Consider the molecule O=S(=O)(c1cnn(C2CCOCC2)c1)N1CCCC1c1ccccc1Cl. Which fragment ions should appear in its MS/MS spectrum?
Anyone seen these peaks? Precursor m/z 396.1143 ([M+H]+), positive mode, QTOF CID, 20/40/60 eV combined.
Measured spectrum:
85.0652 50
125.0162 54
128.0629 22
129.0709 81
130.0786 122
130.9919 117
160.0186 29
165.0477 242
180.0585 36
200.0501 188
215.0494 147
244.0760 60
284.1068 53
312.0580 148
396.1146 999
Collision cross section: 183.9
